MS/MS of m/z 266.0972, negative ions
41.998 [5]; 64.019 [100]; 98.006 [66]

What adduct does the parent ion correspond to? [M-H]-. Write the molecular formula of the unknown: C12H17N3O2S. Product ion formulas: 98.006 C4H4NS-; 64.019 C4H2N-; 41.998 CNO-. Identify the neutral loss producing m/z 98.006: C8H12N2O2. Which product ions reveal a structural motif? 41.998 = cyanate. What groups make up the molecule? amide, lactam, thiazole. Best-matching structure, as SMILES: Cc1cnc(C(C)NC(=O)C2CCCC(=O)N2)s1. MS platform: Orbitrap ID-X. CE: 60% (normalized).
